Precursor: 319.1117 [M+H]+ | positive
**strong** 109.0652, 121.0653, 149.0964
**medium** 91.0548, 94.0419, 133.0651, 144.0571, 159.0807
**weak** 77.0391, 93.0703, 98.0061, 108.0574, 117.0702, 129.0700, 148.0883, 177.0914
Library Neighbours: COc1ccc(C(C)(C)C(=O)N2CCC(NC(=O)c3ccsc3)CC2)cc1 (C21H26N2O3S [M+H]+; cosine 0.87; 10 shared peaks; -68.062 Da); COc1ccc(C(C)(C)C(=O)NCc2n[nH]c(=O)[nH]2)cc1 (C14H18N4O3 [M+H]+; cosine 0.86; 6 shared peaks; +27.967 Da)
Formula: C16H18N2O3S
Fragments: 159.0807 C11H11O+; 149.0964 C10H13O+; 133.0651 C9H9O+; 121.0653 C8H9O+; 109.0652 C7H9O+
Groups: amide, alcohol, methoxy, benzene ring, thiazole
Smiles: c1cc(OC)ccc1C1(C(=O)NCc2nccs2)CC(O)C1
Instrument: Bruker timsTOF Pro 2
Collision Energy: 40 eV
Ccs: 179.5
